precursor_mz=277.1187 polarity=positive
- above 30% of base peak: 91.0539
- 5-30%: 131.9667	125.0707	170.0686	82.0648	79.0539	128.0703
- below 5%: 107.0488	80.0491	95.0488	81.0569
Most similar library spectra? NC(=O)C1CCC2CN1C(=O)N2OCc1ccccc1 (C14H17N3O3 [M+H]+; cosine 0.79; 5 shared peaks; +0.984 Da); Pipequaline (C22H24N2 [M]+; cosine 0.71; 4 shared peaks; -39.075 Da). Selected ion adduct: [M+H]+. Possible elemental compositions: C6H18ClFN6O3 (+0.5 ppm), C14H16N2O4 (+1.5 ppm), C9H19F3N2O2S (-1.8 ppm), C7H13F5N6 (-2.8 ppm), C10H20F3O3P (+4.4 ppm); 13 CHNOPSFCl formulas within 5 ppm. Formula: C14H16N2O4. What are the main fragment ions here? 170.0686 C7H10N2O3+; 125.0707 C6H9N2O+; 91.0539 C7H7+; 82.0648 C5H8N+; 79.0539 C6H7+. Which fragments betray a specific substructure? 91.0539 = benzyl/tropylium. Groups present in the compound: carboxylic acid, urea, benzene ring, piperidine. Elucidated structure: O=C(O)C1CCC2CN1C(=O)N2OCc1ccccc1. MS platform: Orbitrap ID-X. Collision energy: NCE 30%.
